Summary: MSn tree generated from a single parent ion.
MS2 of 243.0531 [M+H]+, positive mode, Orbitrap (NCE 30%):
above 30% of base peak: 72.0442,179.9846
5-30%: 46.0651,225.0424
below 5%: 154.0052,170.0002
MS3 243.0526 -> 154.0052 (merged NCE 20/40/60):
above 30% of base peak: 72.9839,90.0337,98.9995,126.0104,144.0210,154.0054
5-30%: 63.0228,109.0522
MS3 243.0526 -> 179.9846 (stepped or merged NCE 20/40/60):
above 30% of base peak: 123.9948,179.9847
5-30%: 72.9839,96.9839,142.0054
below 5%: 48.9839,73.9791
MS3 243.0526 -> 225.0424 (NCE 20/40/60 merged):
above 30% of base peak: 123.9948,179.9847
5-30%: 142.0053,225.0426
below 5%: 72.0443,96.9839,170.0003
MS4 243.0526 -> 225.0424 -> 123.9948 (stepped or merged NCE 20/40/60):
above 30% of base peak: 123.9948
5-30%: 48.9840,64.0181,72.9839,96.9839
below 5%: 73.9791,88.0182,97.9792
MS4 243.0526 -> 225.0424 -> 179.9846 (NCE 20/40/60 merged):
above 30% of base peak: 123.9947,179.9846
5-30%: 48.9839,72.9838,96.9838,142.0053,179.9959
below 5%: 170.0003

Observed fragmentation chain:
C10H12ClN2O3+ -(C3H7NO2)-> C7H5ClNO+
C10H12ClN2O3+ -(C2H9NO)-> C8H3ClNO2+
C10H12ClN2O3+ -(H2O)-> C10H10ClN2O2+ -(C4H7NO2)-> C6H3ClN+
C10H12ClN2O3+ -(H2O)-> C10H10ClN2O2+ -(C2H7N)-> C8H3ClNO2+
{"formula": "C10H11ClN2O3", "name": "2-chloro-5-[(dimethylcarbamoyl)amino]benzoic acid", "smiles": "CN(C)C(=O)Nc1ccc(Cl)c(C(=O)O)c1"}
